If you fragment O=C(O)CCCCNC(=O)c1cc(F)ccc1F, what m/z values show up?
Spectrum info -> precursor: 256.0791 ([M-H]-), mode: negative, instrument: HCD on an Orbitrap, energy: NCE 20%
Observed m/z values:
strong (>30%): 113.0205 [C6H3F2-] 256.0791 [C12H12F2NO3-]
medium (5-30%): 41.9980 [CNO-] 98.0607 [C5H8NO-] 142.0505 [C6H8NO3-]
weak (<5%): 99.0453 [C5H7O2-] 156.0263 [C7H4F2NO-] 218.0619 [C12H9FNO2-] 236.0733 [C12H11FNO3-]
